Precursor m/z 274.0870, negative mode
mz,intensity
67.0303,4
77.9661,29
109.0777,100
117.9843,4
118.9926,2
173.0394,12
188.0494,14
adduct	[M-H]-
candidate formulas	C10H14F5NO2 (-0.7 ppm), C10H17N3O4S (+1.1 ppm), C18H13NO2 (-1.3 ppm), C8H19FNO6P (+3.2 ppm), C13H16F3NS (-4.6 ppm); 35 CHNOPSFCl formulas within 10 ppm
formula	C10H17N3O4S
fragments	188.0494 C6H10N3O2S-; 109.0777 C6H9N2-; 77.9661 NO2S-
smiles	CC(C)n1cc(S(=O)(=O)NC(C)(C)C(=O)O)cn1
instrument	Bruker timsTOF Pro 2
collision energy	40 eV
ccs	158.5
